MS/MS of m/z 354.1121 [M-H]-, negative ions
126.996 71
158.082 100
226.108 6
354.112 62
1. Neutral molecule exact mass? 355.1187
2. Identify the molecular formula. C17H22ClNO5
3. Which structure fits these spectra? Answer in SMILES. O=C(O)CN(C(=O)CCCOc1ccccc1Cl)C1CCOCC1
4. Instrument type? Bruker timsTOF Pro 2
5. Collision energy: 20 eV
6. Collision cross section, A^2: 187.4
